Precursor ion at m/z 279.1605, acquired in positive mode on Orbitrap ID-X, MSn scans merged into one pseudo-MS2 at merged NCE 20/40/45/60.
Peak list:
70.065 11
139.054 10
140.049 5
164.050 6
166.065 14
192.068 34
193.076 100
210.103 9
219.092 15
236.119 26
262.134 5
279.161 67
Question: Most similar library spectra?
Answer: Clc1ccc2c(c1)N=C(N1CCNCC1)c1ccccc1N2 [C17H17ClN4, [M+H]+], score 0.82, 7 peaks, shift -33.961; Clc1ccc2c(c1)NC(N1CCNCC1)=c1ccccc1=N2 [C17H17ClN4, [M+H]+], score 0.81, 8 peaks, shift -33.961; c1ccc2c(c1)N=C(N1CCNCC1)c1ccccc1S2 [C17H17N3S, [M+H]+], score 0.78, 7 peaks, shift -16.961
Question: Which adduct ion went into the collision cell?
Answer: [M+H]+
Question: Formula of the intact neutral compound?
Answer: C17H18N4
Question: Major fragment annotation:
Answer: 236.119 C15H14N3+, 219.092 C15H11N2+, 193.076 C13H9N2+, 192.068 C13H8N2+, 166.065 C12H8N+
Question: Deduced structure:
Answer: c1ccc2c(c1)N=C(N1CCNCC1)c1ccccc1N2
Question: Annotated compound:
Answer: DREADD agonist 21
